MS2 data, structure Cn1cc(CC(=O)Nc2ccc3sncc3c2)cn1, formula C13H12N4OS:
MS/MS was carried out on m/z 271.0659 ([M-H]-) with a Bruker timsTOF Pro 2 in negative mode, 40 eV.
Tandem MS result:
    106.0171 13 C5H2N2O-
    115.0302 25
    117.0461 36
    132.9993 13 C7H3NS-
    147.0031 11 C7H3N2S-
    148.0106 59 C7H4N2S-
    149.0182 100 C7H5N2S-
    174.9976 92 C8H3N2OS-
Ion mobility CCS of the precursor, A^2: 167.1
